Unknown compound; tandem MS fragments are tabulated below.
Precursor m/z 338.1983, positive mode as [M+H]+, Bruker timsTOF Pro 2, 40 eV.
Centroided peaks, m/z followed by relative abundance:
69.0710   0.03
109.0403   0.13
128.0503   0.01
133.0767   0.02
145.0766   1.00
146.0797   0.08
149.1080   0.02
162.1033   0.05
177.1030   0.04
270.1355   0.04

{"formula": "C19H23N5O", "smiles": "Cc1cc(C(=O)NCc2nc3ccccc3n2C)nn1C(C)C1CC1"}
